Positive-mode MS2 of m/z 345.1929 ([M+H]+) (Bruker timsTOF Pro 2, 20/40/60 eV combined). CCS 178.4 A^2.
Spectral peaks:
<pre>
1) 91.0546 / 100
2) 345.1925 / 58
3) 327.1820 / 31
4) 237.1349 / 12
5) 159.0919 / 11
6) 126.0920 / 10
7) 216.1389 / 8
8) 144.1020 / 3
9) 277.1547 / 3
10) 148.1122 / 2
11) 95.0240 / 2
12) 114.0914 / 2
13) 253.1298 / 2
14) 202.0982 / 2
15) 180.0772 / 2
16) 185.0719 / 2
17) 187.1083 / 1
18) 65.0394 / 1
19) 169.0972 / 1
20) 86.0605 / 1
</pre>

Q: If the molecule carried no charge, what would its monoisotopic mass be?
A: 344.1848
Q: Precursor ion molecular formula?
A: C18H25N4O3+
Q: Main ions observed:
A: 327.1820 C18H23N4O2+, 237.1349 C11H17N4O2+, 91.0546 C7H7+
Q: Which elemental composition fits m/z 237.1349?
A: C11H17N4O2+
Q: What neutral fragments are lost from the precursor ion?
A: H2O (water) to 327.1820
Q: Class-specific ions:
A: 91.0546 = benzyl/tropylium
Q: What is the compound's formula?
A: C18H24N4O3
Q: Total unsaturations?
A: 9
Q: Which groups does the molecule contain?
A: amide; alcohol; tertiary amine; benzene ring; morpholine; imidazole
Q: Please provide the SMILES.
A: CC1COCC(CO)(CNC(=O)c2ncc[nH]2)N1Cc1ccccc1
Q: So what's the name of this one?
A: N-{[(3S,5R)-4-benzyl-3-(hydroxymethyl)-5-methylmorpholin-3-yl]methyl}-1H-imidazole-2-carboxamide
